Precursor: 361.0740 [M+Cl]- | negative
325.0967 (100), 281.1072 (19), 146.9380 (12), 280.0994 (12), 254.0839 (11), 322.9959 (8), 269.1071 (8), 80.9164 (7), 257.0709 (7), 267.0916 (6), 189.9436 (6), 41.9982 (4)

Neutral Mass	326.1055
Formula	C21H14N2O2
Fragments	325.0967 C21H13N2O2-; 281.1072 C20H13N2-; 280.0994 C20H12N2-
Rdbe	16
Smiles	N#Cc1c[nH]c2ccc(-c3ccc(-c4c(O)cccc4O)cc3)cc12
Instrument	Orbitrap ID-X, MSn scans merged into one pseudo-MS2
Collision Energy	merged NCE 15/20/40/60
